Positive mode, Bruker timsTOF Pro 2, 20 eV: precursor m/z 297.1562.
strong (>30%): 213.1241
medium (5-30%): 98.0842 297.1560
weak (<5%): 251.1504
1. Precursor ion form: [M+H]+
2. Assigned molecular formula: C13H20N4O4
3. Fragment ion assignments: 213.1241 C10H17N2O3+; 98.0842 C5H10N2+
4. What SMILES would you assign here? Cc1noc(CN2CCN(C3(C(=O)O)CCOC3)CC2)n1
